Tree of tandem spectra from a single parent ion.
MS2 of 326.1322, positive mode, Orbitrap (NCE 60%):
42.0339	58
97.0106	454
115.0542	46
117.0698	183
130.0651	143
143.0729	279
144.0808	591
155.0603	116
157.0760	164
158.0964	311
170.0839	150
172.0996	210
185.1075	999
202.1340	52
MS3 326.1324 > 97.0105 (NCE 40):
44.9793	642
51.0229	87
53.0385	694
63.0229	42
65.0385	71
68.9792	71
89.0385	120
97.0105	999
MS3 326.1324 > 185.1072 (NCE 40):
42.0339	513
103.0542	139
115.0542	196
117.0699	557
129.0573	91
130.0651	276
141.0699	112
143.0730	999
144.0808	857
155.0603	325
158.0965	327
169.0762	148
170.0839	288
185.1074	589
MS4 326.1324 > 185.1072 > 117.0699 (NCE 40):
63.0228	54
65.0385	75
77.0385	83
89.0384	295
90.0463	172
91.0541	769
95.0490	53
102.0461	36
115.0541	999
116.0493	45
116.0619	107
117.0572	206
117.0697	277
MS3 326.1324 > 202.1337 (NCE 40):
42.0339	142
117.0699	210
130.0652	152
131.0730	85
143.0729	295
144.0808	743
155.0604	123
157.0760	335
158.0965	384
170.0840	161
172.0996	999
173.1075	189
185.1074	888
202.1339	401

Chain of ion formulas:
C18H20N3OS+ -(C13H15N3O)-> C5H5S+
C18H20N3OS+ -(C6H7NOS)-> C12H13N2+
C18H20N3OS+ -(C6H4OS)-> C12H16N3+
{"adduct": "[M+H]+", "formula": "C18H19N3OS", "smiles": "Cn1cc(-c2ccc(CCNC(=O)Cc3ccsc3)cc2)cn1"}
